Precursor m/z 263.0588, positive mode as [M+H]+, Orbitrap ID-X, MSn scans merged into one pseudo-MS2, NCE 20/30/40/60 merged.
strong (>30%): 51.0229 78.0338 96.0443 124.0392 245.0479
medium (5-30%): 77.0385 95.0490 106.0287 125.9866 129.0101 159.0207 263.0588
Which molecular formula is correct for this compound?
C13H11ClN2O2
Molecular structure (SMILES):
COc1cc(NC(=O)c2ccccn2)ccc1Cl
